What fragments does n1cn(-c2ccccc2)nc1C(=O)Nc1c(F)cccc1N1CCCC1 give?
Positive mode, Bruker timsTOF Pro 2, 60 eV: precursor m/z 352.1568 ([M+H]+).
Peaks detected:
ABUNDANT at m/z 172.051 [C9H6N3O+],137.052 [C7H6FN2+],103.055,77.040.
LESS ABUNDANT at m/z 179.099 [C10H12FN2+],175.066 [C10H8FN2+],165.047 [C8H6FN2O+],150.059 [C8H7FN2+],146.072,117.045,104.053,92.050 [C6H6N+].
Collision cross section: 184.5
